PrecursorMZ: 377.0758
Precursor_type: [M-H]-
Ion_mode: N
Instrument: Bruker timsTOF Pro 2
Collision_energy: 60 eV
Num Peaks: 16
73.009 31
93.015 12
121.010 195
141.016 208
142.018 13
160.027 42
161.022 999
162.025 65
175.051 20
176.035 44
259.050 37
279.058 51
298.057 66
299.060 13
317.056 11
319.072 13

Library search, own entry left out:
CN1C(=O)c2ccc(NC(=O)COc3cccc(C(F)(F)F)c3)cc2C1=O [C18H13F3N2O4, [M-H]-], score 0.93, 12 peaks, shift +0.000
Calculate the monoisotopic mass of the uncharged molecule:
378.0827
Which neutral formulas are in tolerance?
C18H13F3N2O4 (+0.9 ppm), C24H14N2OS (+1.0 ppm), C18H14ClF3N4 (-7.5 ppm); 170 CHNOPSFCl formulas within 10 ppm
Formula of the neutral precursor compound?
C18H13F3N2O4
Give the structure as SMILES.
c1(C(F)(F)F)ccc(OCC(=O)Nc2ccc3c(c2)C(=O)N(C)C3=O)cc1
